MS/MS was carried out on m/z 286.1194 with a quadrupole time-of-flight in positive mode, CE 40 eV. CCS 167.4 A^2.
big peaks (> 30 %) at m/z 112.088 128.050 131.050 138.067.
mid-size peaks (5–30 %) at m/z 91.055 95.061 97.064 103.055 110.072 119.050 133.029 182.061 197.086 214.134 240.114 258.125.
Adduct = [M+H]+
Formula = C15H15N3O3
Smiles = Cc1cc(NC(=O)C2Cc3ccccc3C(=O)O2)n(C)n1
